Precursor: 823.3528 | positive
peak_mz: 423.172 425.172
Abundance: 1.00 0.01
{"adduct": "[2M+Na]+", "formula": "C22H28N2O3S", "instrument": "Bruker timsTOF Pro 2", "collision_energy": "60 eV", "ccs": "285.8"}
